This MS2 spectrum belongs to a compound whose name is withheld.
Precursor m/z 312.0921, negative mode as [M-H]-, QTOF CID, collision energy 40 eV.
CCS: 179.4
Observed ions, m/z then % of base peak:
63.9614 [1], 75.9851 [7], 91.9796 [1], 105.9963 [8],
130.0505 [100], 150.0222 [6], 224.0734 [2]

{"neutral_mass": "313.0984", "precursor_ion": "C14H18NO5S-", "fragments": "130.0505 C5H8NO3-, 105.9963 C2H4NO2S-, 75.9851 CH2NOS-", "formula": "C14H19NO5S", "rdbe": "6", "groups": "carboxylic acid; sulfonamide; benzene ring; morpholine", "smiles": "Cc1cccc(C)c1CS(=O)(=O)N1CCOC(C(=O)O)C1", "name": "4-[(2,6-dimethylphenyl)methanesulfonyl]morpholine-2-carboxylic acid"}
